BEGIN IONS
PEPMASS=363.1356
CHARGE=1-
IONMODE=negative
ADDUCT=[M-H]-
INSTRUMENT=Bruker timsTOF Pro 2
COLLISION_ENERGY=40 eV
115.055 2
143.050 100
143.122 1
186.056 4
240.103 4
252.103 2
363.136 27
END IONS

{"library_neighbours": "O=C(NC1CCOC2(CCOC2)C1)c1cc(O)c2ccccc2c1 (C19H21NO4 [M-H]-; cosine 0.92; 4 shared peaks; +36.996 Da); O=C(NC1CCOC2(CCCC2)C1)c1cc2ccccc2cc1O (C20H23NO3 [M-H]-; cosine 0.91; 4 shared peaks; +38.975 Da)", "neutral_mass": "364.1423", "formula": "C21H20N2O4", "fragments": "240.103 C15H14NO2-, 186.056 C11H8NO2-, 143.050 C10H7O-", "groups": "amide, phenol, benzene ring, piperidine, furan", "smiles": "O=C(NC1CCN(C(=O)c2ccco2)CC1)c1cc2ccccc2cc1O"}
